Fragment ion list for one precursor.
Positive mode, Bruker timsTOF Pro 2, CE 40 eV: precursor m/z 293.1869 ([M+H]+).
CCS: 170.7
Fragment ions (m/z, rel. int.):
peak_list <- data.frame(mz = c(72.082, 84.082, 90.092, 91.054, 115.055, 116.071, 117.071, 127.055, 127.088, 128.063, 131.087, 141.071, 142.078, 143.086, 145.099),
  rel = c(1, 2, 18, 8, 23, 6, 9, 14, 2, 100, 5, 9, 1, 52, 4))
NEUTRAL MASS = 292.1787
PRECURSOR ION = C16H25N2O3+
FRAGMENTS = 143.086 C11H11+, 128.063 C10H8+, 115.055 C9H7+
DIAGNOSTIC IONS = 91.054 = benzyl/tropylium
FORMULA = C16H24N2O3
RDBE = 6
GROUPS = alcohol; urea; benzene ring
SMILES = CCC(CO)NC(=O)NCC1CCOC1c1ccccc1
